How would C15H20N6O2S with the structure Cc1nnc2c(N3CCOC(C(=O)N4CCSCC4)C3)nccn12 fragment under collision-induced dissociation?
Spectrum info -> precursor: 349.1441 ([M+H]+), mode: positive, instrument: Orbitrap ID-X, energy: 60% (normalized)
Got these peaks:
# s [30-100%]
218.1040 [C10H12N5O+]
# m [5-30%]
121.0509 [C5H5N4+] / 135.0666 [C6H7N4+] / 149.0823 / 151.0615 / 162.0775 [C7H8N5+] / 174.0778 [C8H8N5+] / 190.1090 [C9H12N5+]
